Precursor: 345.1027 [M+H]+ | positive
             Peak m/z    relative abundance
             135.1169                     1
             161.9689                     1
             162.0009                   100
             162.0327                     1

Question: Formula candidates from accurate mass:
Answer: C14H23Cl2FO4 (-0.9 ppm), C12H15F2N6O2P (-2.3 ppm), C16H22ClO4P (+2.9 ppm), C16H16N4O3S (+3.2 ppm); 46 CHNOPSFCl formulas within 5 ppm
Question: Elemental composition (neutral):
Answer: C16H16N4O3S
Question: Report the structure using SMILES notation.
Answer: CN1C(=O)NC2(CCN(C(=O)c3ccc4ncsc4c3)CC2)C1=O
Question: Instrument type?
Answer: Orbitrap ID-X
Question: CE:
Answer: NCE 30%
